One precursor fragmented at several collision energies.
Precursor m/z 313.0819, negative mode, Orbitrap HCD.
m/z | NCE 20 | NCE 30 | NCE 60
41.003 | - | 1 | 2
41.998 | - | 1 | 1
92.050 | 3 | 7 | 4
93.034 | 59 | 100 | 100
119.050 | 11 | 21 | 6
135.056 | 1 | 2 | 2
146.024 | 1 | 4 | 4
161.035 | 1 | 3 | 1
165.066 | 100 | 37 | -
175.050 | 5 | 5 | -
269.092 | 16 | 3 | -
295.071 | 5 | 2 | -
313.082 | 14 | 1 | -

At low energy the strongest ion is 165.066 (C8H9N2O2-), but at high energy 93.034 (C6H5O-) outgrows it.
Q: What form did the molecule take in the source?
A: [M-H]-
Q: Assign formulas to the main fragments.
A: 269.092 C15H13N2O3-, 165.066 C8H9N2O2-, 119.050 C8H7O-, 93.034 C6H5O-
Q: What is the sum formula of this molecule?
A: C16H14N2O5
Q: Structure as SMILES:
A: O=C(COc1ccccc1)NNC(=O)c1ccccc1C(=O)O
